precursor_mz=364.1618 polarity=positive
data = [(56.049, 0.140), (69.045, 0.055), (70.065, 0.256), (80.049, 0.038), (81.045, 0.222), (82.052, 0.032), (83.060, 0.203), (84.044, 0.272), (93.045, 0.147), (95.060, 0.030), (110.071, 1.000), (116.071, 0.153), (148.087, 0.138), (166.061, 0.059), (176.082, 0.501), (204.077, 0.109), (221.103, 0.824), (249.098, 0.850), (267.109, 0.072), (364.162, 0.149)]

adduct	[M+H]+
neutral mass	363.1543
candidate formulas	C15H27FN3O2PS (-0.1 ppm), C16H21N5O5 (+0.7 ppm), C17H28ClFNO2P (+4.1 ppm); 37 CHNOPSFCl formulas within 5 ppm
formula	C16H21N5O5
precursor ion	C16H22N5O5+
fragments	249.098 C11H13N4O3+; 221.103 C10H13N4O2+; 176.082 C9H10N3O+; 110.071 C5H8N3+; 84.044 C4H6NO+; 83.060 C4H7N2+; 81.045 C4H5N2+; 70.065 C4H8N+
groups	carboxylic acid; amide; lactam; pyrrolidine; imidazole
smiles	O=C1CCC(C(=O)NC(Cc2cnc[nH]2)C(=O)N2CCCC2C(=O)O)N1
name	Pglu-his-pro
instrument	Orbitrap ID-X, MSn scans merged into one pseudo-MS2
collision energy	NCE 20/30/40/60 merged
